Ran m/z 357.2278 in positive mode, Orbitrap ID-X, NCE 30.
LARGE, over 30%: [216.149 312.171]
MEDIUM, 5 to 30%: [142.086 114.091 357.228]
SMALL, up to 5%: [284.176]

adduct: [M+H]+
neutral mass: 356.2212
formula: C20H28N4O2
rdbe: 9
smiles: CCNC(=O)CCCC(=O)N1CCCC(c2nc3ccc(C)cc3[nH]2)C1
